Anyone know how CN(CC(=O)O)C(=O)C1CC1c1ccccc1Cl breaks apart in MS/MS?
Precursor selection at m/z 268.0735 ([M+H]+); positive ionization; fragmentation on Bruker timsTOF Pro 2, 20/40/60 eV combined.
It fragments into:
MZ, rel. int.
115.055, 0.45
116.063, 0.27
125.016, 0.02
126.047, 0.04
143.050, 0.06
144.058, 1.00
151.032, 0.03
161.016, 0.06
179.027, 0.48
